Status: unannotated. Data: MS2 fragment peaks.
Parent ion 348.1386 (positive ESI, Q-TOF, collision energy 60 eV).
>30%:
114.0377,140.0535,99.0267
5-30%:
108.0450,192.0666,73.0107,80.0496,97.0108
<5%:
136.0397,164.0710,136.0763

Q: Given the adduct [M+H]+, what is the neutral mass? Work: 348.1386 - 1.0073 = 347.1313 Da.
The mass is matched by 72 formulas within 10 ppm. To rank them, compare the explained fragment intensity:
C14H22FN3O4S -0.5 ppm, 100%
C10H21N9OS2 +0.8 ppm, 100%
C15H26NO4PS -2.0 ppm, 100%
C17H21N3O3S +2.8 ppm, 100%
C15H18FN7S -4.4 ppm, 100%
Peak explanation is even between C17H21N3O3S and C10H21N9OS2. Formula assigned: C17H21N3O3S (+2.8 ppm, RDBE 9).
Annotated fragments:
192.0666 C10H10NO3+, loss of C7H12N2S
164.0710 C9H10NO2+, loss of C8H12N2OS
140.0535 C7H10NS+, loss of C10H12N2O3
136.0397 C7H6NO2+, loss of C10H16N2OS
114.0377 C5H8NS+, loss of C12H14N2O3
108.0450 C6H6NO+, loss of C11H16N2O2S
97.0108 C5H5S+, loss of C12H17N3O3
80.0496 C5H6N+, loss of C12H16N2O3S
Substructures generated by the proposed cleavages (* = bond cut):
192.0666 *C(=O)c1cc(NC(=O)CC)ccc1O
164.0710 *c1cc(NC(=O)CC)ccc1O
140.0535 *C(C)c1sc(C)nc1C
114.0377 *c1sc(C)nc1C
Everything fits CCC(=O)Nc1ccc(O)c(C(=O)NC(C)c2sc(C)nc2C)c1, a C17H21N3O3S molecule.
